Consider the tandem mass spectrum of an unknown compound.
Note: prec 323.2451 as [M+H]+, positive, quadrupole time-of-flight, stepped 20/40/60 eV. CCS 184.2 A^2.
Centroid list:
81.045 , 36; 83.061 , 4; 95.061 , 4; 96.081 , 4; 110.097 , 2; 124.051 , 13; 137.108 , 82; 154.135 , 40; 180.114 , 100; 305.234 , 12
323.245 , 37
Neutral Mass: 322.2369
Precursor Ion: C17H31N4O2+
Fragments: 180.114 C9H14N3O+; 154.135 C8H16N3+; 137.108 C8H13N2+; 124.051 C5H6N3O+; 81.045 C4H5N2+
Formula: C17H30N4O2
Rdbe: 5
Groups: alcohol, urea, imidazole
Name: 1-[(1-hydroxycycloheptyl)methyl]-3-{[1-(2-methylpropyl)-1H-imidazol-2-yl]methyl}urea
Smiles: CC(C)Cn1ccnc1CNC(=O)NCC1(O)CCCCCC1
